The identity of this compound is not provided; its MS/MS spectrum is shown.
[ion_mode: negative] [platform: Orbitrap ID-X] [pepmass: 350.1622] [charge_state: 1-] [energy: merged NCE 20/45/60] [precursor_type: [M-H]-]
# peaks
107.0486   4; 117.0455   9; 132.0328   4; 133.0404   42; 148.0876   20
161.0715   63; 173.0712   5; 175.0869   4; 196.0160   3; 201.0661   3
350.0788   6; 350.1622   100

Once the [M-H]- adduct is accounted for, M = 350.1622 + 1.0073 = 351.1695 Da.
Within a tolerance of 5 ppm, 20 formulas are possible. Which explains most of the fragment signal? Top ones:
C19H21N5O2 -0.1 ppm, 98%
C10H23FN9O2P -0.5 ppm, 95%
C16H22FN5O3 -3.4 ppm, 100%
C17H26N3O3P -4.8 ppm, 98%
Result: C19H21N5O2 (-0.1 ppm, RDBE 12). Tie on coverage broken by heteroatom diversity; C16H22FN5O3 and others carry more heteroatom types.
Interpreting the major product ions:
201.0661 C11H9N2O2-, loss of C8H11N3
175.0869 C10H11N2O-, loss of C9H9N3O
173.0712 C10H9N2O-, loss of C9H11N3O
161.0715 C9H9N2O-, loss of C10H11N3O
148.0876 C8H10N3-, loss of C11H10N2O2
133.0404 C7H5N2O-, loss of C12H15N3O
132.0328 C7H4N2O-, loss of C12H16N3O
117.0455 C7H5N2-, loss of C12H15N3O2
107.0486 C5H5N3-, loss of C14H15N2O2
Record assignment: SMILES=CCn1c(=O)n(CC(=O)Nc2cnc(CC3CC3)nc2)c2ccccc21; formula=C19H21N5O2
